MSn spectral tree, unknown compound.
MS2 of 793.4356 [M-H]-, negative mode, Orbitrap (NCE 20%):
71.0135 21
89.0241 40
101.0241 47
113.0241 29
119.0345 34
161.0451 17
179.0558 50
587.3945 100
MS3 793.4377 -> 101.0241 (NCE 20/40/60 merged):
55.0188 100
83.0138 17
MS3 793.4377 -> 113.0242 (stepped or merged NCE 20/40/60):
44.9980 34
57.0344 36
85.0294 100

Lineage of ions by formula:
C42H65O14- -(C38H60O11)-> C4H5O3-
C42H65O14- -(C37H60O11)-> C5H5O3-
formula: C42H66O14
class: Lipids and lipid-like molecules > Prenol lipids > Terpene glycosides
name: Quinovic acid 3-O-(6-deoxy-beta-D-glucopyranoside) 28-O-beta-D-glucopyranosyl ester
smiles: C12(C)CCC3C(C)(C)C(OC4OC(C)C(O)C(O)C4O)CCC3(C)C1CC=C1C3C(C)C(C)CCC3(C(=O)OC3OC(CO)C(O)C(O)C3O)CCC12C(=O)O
